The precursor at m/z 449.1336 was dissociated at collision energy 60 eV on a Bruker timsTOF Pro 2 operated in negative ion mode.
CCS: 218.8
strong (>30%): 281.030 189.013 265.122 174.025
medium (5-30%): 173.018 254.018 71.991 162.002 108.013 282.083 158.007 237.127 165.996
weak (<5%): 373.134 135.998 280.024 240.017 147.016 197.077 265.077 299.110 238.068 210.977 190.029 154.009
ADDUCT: [M-H]-
FORMULA: C20H26N4O4S2
SMILES: CN(C)S(=O)(=O)c1ccc(-c2csc(NC(=O)C3(NC(C)=O)CCCCC3)n2)cc1
